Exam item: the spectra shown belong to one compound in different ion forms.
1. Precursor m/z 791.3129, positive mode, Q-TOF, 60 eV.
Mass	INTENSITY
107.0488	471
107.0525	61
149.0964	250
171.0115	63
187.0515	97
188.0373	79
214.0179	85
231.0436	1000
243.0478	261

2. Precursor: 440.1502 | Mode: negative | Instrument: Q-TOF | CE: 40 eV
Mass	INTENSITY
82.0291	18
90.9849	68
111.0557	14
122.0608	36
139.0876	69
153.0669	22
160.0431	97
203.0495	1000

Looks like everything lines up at 395.1528 from 791.3129 as [2M+H]+, 395.1520 from 440.1502 as [M+HCOO]- neutral.
Identify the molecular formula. C18H25N3O5S. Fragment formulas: from the [2M+H]+ precursor, 231.0436 C8H11N2O4S+; 188.0373 C7H10NO3S+; 149.0964 C10H13O+; 107.0525 C4H11OS+; 107.0488 C7H7O+. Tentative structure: CC(C)Oc1ccc(CNC(=O)N2CC3(C2)C(C(N)=O)CCS3(=O)=O)cc1. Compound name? 5,5-dioxo-N2-{[4-(propan-2-yloxy)phenyl]methyl}-5lambda6-thia-2-azaspiro[3.4]octane-2,8-dicarboxamide.
